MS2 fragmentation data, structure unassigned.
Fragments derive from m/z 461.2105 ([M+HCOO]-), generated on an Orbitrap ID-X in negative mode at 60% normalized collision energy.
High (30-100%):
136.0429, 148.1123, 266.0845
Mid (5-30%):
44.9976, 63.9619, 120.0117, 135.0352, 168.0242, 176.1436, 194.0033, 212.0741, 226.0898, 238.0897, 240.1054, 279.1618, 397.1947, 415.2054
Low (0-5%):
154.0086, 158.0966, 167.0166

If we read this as [M+HCOO]-, the neutral should be 461.2105 - 44.9982 = 416.2123 Da.
Elemental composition C23H32N2O3S (-2.6 ppm, RDBE 9), picked from 53 formulas within 5 ppm.
Identify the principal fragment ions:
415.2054 C23H31N2O3S-, loss of formic acid from the adduct (CH2O2)
266.0845 C13H16NO3S-, loss of C11H17NO2
238.0897 C12H16NO2S-, loss of C12H17NO3
176.1436 C12H18N-, loss of C12H15NO5S
148.1123 C10H14N-, loss of C14H19NO5S
136.0429 C4H10NO2S-, loss of C20H23NO3
135.0352 C4H9NO2S-, loss of C20H24NO3
120.0117 C3H6NO2S-, loss of C21H27NO3
63.9619 O2S-, loss of C24H33N2O3
Fragment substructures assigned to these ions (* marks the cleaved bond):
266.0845 *C(=O)CCc1ccc(S(=O)(=O)NC(C)(C)C)cc1
238.0897 *CCc1ccc(S(=O)(=O)NC(C)(C)C)cc1
148.1123 *Nc1c(CC)cccc1CC
136.0429 *S(=O)(=O)NC(C)(C)C
The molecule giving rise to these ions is CCc1cccc(CC)c1NC(=O)CCc1ccc(S(=O)(=O)NC(C)(C)C)cc1 (C23H32N2O3S).
